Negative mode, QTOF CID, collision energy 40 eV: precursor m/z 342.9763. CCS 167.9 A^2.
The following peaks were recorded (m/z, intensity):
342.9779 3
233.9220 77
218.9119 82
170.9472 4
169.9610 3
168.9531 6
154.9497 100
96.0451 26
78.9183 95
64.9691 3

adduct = [M-H]-
formula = C12H13BrN2O3S
smiles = Cc1nc(C)c(CNS(=O)(=O)c2ccc(Br)cc2)o1
